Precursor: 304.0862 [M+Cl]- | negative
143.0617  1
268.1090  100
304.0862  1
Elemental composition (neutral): C15H15N3O2. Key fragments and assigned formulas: 268.1090 C15H14N3O2-. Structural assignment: O=C(CNC(=O)C1CC1)Nc1cccc2ncccc12. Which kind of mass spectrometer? Orbitrap ID-X. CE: 15% (normalized).
